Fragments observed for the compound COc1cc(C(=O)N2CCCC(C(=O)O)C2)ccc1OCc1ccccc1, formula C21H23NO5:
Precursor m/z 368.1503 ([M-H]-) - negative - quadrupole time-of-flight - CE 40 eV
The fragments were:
strong (>30%): 177.0433 178.0506 192.0664
medium (5-30%): 122.0378 150.0321 163.0270 164.0358 217.0739 218.0822 232.0977 233.1054
weak (<5%): 107.0136
